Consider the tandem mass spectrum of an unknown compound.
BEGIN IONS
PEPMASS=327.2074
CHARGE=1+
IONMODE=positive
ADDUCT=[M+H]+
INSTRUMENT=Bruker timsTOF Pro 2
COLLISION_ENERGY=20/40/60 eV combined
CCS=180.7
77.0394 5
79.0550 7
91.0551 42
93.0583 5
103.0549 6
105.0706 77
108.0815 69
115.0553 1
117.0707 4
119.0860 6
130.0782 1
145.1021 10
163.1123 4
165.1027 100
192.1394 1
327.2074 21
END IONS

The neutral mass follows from [M+H]+ as 327.2074 - 1.0073 = 326.2001 Da.
There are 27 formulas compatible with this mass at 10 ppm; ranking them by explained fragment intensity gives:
C17H27FN2O3 -1.4 ppm, 100%
C20H26N2O2 +2.1 ppm, 100%
C13H23FN8O +6.9 ppm, 100%
C17H30N2O2S -8.2 ppm, 100%
Equal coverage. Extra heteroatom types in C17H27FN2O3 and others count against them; C20H26N2O2 stands (+2.1 ppm, RDBE 9).
Formulas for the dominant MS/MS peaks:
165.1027 C9H13N2O+, loss of C11H14O
145.1021 C11H13+, loss of C9H14N2O2
119.0860 C9H11+, loss of C11H16N2O2
108.0815 C7H10N+, loss of C13H17NO2
105.0706 C8H9+, loss of C12H18N2O2
91.0551 C7H7+, loss of C13H20N2O2; benzyl/tropylium
79.0550 C6H7+, loss of C14H20N2O2
Give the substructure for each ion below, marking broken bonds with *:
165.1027 *NCC(=O)Nc1cccc(C)c1
145.1021 *CC(C)(C)C(*)c1ccccc1
108.0815 *Nc1cccc(C)c1
91.0551 *c1cccc(C)c1
Note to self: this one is C(O)C(C)(C)C(NCC(=O)Nc1cccc(C)c1)c1ccccc1, C20H26N2O2.
